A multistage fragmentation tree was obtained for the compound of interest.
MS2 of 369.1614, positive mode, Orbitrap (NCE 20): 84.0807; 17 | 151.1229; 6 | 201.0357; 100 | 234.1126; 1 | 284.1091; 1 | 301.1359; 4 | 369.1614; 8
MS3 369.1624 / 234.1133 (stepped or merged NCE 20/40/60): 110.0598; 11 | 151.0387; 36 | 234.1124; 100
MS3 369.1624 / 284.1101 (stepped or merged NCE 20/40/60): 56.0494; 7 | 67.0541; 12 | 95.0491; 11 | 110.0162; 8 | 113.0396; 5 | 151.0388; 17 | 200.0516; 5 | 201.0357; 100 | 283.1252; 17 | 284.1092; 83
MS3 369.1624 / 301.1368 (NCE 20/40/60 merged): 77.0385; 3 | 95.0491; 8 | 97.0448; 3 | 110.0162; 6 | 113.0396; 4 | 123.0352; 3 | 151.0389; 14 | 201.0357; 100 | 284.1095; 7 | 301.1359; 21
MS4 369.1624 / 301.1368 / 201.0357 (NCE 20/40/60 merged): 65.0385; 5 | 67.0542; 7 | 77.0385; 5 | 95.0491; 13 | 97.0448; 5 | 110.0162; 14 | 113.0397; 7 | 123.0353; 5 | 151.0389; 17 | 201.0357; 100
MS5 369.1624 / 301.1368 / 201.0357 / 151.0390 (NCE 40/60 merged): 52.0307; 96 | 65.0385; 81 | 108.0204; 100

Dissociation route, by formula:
C18H23F2N2O4+, minus C4H7NO gives C14H16F2NO3+
C18H23F2N2O4+, minus C4H4O gives C14H19F2N2O3+, minus C5H12N2 gives C9H7F2O3+, minus CF2 gives C8H7O3+
Q: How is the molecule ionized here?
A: [M+H]+
Q: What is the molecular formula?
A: C18H22F2N2O4
Q: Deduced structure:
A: COc1ccc(C(=O)N2CCC(NC(=O)C3CC3)CC2)cc1OC(F)F
